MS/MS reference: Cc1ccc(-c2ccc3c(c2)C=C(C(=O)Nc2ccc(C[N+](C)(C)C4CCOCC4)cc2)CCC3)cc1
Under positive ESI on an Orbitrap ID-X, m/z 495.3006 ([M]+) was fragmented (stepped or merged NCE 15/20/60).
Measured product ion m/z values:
[130.123, 167];
[179.086, 26];
[191.086, 22];
[192.093, 72];
[193.101, 21];
[203.086, 48];
[205.101, 117];
[218.109, 257];
[233.133, 946];
[261.127, 999];
[366.185, 513]
